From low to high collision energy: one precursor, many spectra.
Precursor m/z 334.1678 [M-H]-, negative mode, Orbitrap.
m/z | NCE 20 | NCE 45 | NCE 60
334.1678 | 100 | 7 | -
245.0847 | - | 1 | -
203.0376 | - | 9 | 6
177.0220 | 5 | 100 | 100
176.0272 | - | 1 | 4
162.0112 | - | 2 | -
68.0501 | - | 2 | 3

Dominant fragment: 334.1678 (C18H25ClN3O-) at low energy, 177.0220 (C9H6ClN2-) at high energy.
Interpreted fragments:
177.0220 C9H6ClN2-
Which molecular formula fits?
C18H26ClN3O
Putative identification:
Hydroxychloroquine
Deduced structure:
CCN(CCO)CCCC(C)Nc1ccnc2cc(Cl)ccc12
